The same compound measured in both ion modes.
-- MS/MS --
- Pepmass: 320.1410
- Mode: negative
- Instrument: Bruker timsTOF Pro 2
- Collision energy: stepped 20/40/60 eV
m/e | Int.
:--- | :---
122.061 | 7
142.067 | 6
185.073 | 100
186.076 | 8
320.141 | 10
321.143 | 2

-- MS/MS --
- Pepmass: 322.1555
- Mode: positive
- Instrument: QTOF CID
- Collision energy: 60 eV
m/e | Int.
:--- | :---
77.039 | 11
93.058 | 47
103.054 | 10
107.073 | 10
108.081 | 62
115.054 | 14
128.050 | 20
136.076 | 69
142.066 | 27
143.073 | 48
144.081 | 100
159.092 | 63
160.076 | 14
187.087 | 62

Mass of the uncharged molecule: 321.1483 from 320.1410 as [M-H]-; 321.1482 from 322.1555 as [M+H]+.
Anyone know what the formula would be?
C19H19N3O2
Key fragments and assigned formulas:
from the [M-H]- precursor, 185.073 C11H9N2O-, 142.067 C10H8N-, 122.061 C7H8NO-
Structure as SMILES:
Cc1cc(C(=O)NCc2c(C)cc(C)[nH]c2=O)c2ccccc2n1
Name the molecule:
N-[(4,6-dimethyl-2-oxo-1,2-dihydropyridin-3-yl)methyl]-2-methylquinoline-4-carboxamide
